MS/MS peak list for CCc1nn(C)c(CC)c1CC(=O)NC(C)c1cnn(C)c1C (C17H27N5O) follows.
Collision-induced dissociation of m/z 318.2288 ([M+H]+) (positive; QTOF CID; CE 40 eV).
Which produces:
S (>30%): 151.124 [C9H15N2+] / 123.092 [C7H11N2+]. M (5-30%): 196.145 [C10H18N3O+]. W (<5%): 179.119 [C10H15N2O+].
